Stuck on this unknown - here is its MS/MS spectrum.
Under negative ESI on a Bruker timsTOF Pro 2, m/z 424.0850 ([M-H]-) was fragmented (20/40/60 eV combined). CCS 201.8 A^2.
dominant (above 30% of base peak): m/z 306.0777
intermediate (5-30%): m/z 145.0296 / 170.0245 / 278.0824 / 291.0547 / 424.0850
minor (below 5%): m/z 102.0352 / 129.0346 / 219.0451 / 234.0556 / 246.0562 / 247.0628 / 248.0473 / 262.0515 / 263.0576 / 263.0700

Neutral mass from [M-H]-: 424.0850 + 1.0073 = 425.0923 Da.
Elemental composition C22H19NO6S (-2.4 ppm, RDBE 14), picked from 233 formulas within 10 ppm.
Fragment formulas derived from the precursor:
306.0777 C18H12NO4-, loss of C4H6O2S
291.0547 C17H9NO4-, loss of C5H9O2S
278.0824 C17H12NO3-, loss of C5H6O3S
262.0515 C16H8NO3-, loss of C6H10O3S
170.0245 C10H4NO2-, loss of C12H14O4S
145.0296 C9H5O2-, loss of C13H13NO4S
Matched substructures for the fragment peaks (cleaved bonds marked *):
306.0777 *N1C(=O)c2oc3ccccc3c(=O)c2C1c1cccc(OC)c1
291.0547 *Oc1cccc(C2c3c(oc4ccccc4c3=O)C(=O)N2*)c1
145.0296 *c1oc2ccccc2c(=O)c1*
Formula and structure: C22H19NO6S; COc1cccc(C2c3c(oc4ccccc4c3=O)C(=O)N2C2CCS(=O)(=O)C2)c1
